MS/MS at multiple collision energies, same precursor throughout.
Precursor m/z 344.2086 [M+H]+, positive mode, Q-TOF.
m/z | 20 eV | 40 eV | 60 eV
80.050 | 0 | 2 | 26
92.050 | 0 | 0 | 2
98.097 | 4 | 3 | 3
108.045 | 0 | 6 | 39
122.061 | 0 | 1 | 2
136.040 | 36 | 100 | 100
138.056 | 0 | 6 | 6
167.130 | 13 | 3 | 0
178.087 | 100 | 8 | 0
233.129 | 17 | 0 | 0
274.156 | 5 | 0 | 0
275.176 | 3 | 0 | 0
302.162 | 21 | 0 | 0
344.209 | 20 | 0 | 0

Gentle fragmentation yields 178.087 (C10H12NO2+) as the main ion, while stronger fragmentation makes 136.040 (C7H6NO2+) the main ion.
1. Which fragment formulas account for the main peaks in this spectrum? 302.162 C15H20N5O2+; 233.129 C13H17N2O2+; 178.087 C10H12NO2+; 167.130 C8H15N4+; 136.040 C7H6NO2+; 108.045 C6H6NO+; 80.050 C5H6N+
2. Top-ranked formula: C18H25N5O2
3. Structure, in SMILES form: CCCOc1nc(C)ccc1C(=O)N1CCCC(Cn2ccnn2)C1
4. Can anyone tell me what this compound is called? 6-methyl-2-propoxy-3-{3-[(1H-1,2,3-triazol-1-yl)methyl]piperidine-1-carbonyl}pyridine
